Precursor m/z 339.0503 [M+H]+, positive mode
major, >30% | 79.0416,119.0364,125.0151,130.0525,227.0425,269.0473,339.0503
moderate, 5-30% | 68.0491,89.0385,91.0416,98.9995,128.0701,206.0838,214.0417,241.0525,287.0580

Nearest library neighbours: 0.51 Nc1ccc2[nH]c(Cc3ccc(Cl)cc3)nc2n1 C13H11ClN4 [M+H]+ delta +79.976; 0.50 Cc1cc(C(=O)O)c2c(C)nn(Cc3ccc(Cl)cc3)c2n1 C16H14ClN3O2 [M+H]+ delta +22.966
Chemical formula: C16H10ClF3N2O
Signature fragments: 125.0151 = chlorobenzyl
What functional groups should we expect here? ketone, benzene ring, pyridine, imidazole, trifluoromethyl, aryl chloride
Predicted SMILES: FC(F)(F)C(=O)c1nc(Cc2ccc(Cl)cc2)n2ccccc12
MS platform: Orbitrap ID-X, MSn scans merged into one pseudo-MS2
CE: stepped or merged NCE 20/40/45/60
